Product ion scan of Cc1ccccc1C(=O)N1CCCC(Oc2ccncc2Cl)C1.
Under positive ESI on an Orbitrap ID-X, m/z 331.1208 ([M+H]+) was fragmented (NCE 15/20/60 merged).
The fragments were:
+, up to 5%: 109.0645
++, 5 to 30%: 91.0540 [C7H7+]
+++, over 30%: 119.0489 [C8H7O+]	202.1227 [C13H16NO+]
